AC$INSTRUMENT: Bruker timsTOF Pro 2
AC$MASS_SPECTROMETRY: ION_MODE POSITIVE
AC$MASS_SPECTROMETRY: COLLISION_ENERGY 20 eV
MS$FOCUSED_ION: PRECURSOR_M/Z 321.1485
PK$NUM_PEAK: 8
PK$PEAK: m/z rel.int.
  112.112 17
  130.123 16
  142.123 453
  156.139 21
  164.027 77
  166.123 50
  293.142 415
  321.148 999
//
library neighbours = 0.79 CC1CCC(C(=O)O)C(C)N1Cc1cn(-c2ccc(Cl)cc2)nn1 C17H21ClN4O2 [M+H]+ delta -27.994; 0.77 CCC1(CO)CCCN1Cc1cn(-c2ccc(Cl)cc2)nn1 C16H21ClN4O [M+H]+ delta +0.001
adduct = [M+H]+
formula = C16H21ClN4O
smiles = OCCC1CCCN(Cc2cn(-c3ccc(Cl)cc3)nn2)C1
